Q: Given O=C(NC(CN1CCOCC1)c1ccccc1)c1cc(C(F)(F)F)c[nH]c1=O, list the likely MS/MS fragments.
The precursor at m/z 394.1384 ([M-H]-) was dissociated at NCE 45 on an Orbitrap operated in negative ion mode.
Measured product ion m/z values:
133.0140 82 C5H2F3N-
136.0010 73
149.0089 243
161.0088 497 C6H2F3NO-
189.0037 315
251.0560 64
294.0620 999 C14H9F3N2O2-
307.0698 79 C15H10F3N2O2-
